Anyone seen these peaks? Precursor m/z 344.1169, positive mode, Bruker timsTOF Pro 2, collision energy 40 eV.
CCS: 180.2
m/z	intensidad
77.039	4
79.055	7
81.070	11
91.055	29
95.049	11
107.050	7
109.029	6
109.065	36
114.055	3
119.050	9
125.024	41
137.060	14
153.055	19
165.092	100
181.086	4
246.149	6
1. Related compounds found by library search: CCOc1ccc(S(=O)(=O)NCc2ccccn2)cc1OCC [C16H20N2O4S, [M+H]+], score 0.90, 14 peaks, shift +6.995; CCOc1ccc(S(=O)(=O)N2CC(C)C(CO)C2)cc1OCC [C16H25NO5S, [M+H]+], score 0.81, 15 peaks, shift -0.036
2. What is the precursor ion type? [M+H]+
3. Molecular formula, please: C15H21NO6S
4. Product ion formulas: 165.092 C10H13O2+, 137.060 C8H9O2+, 119.050 C8H7O+, 114.055 C5H8NO2+, 109.065 C7H9O+, 107.050 C7H7O+, 91.055 C7H7+, 77.039 C6H5+
5. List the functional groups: carboxylic acid, sulfonamide, benzene ring, pyrrolidine
6. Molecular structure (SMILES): CCOc1ccc(S(=O)(=O)N2CCC(C(=O)O)C2)cc1OCC
